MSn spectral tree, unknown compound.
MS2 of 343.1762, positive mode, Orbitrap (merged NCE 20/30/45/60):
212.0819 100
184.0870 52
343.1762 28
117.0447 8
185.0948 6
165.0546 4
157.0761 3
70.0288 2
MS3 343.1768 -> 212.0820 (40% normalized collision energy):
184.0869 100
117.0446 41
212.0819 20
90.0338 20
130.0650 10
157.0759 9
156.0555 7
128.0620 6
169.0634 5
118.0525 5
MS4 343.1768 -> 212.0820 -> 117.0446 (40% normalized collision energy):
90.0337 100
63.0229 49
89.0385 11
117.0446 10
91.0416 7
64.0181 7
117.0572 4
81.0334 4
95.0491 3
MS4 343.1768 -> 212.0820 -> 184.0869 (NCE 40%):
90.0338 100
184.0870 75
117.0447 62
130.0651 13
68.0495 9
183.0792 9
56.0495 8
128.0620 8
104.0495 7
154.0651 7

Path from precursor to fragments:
C18H23N4O3+ -(C6H13NO2)-> C12H10N3O+ -(CO)-> C11H10N3+
{"adduct": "[M+H]+", "formula": "C18H22N4O3", "smiles": "O=C(c1ccc(-c2n[nH]c(C3CC3)n2)cc1)N1CCOCC1CCO"}
